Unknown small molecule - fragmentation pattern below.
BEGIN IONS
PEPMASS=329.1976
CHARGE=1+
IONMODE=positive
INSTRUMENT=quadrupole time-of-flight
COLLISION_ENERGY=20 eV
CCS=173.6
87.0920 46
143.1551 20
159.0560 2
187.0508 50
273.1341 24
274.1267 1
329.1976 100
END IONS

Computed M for [M+H]+: 329.1976 - 1.0073 = 328.1903
31 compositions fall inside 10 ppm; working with C18H24N4O2 (+1.2 ppm; RDBE 9).
Candidate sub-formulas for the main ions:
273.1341 C14H17N4O2+, loss of butene (C4H8)
187.0508 C10H7N2O2+, loss of C8H18N2
143.1551 C8H19N2+, loss of C10H6N2O2
87.0920 C4H11N2+, loss of C14H14N2O2
For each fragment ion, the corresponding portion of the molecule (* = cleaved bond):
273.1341 *N1CCN(C(=O)Cn2c(=O)cnc3ccccc32)CC1
187.0508 *C(=O)Cn1c(=O)cnc2ccccc21
143.1551 *N1CCN(C(C)(C)C)CC1
87.0920 *N1CCN(*)CC1
Conclusion: 1-[2-(4-tert-butylpiperazin-1-yl)-2-oxoethyl]-1,2-dihydroquinoxalin-2-one, C18H24N4O2, C1CN(C(=O)Cn2c(=O)cnc3ccccc32)CCN1C(C)(C)C.
